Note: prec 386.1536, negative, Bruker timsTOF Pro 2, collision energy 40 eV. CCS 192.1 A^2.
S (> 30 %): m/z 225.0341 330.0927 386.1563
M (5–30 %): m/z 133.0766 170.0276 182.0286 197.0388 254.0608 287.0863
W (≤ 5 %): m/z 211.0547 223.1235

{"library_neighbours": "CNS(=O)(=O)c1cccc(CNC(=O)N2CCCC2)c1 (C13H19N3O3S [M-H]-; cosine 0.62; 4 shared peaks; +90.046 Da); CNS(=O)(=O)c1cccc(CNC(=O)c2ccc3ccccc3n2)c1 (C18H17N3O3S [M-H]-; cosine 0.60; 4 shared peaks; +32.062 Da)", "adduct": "[M-H]-", "formula": "C20H25N3O3S", "fragments": "330.0927 C16H16N3O3S-; 287.0863 C15H15N2O2S-; 225.0341 C9H9N2O3S-; 197.0388 C8H9N2O2S-; 182.0286 C8H8NO2S-; 170.0276 C7H8NO2S-; 133.0766 C8H9N2-", "groups": "sulfonamide; urea; benzene ring", "smiles": "Cc1cc(S(N)(=O)=O)ccc1CNC(=O)N1CC(C)(C)C1c1ccccc1"}
